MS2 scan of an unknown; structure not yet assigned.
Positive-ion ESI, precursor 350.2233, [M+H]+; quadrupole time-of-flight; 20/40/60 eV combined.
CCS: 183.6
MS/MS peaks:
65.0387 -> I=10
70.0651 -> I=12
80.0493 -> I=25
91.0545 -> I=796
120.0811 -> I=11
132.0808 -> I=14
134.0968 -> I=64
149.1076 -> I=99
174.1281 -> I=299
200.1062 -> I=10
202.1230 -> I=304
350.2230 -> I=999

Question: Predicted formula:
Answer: C22H27N3O
Question: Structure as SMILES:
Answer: O=C(C1CCCN(Cc2ccccc2)C1)N1CCCC1c1ccccn1
